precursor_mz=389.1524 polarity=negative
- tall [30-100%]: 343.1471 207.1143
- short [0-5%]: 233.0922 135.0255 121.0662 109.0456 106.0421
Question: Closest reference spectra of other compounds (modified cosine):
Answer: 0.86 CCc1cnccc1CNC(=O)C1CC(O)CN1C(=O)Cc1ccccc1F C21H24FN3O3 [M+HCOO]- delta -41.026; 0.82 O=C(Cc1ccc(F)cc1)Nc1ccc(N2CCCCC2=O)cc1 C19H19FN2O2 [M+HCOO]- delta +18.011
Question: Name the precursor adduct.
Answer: [M+HCOO]-
Question: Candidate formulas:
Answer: C10H24N4O9 (-0.4 ppm), C13H29ClN2O4S (+1.6 ppm), C19H21FN2O3 (+1.7 ppm), C12H26F2N4OS2 (+7.5 ppm); 61 CHNOPSFCl formulas within 10 ppm
Question: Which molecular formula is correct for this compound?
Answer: C19H21FN2O3
Question: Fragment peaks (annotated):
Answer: 343.1471 C19H20FN2O3-, 207.1143 C11H15N2O2-, 135.0255 C8H4FO-, 121.0662 C8H9O-, 109.0456 C7H6F-
Question: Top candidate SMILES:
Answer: COc1ccc(C(=O)NCCNC(=O)Cc2ccc(F)cc2)c(C)c1
Question: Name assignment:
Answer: 2-(4-fluorophenyl)-N-{2-[(4-methoxy-2-methylphenyl)formamido]ethyl}acetamide
Question: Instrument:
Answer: Bruker timsTOF Pro 2
Question: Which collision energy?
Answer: stepped 20/40/60 eV
Question: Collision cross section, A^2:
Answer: 193.4
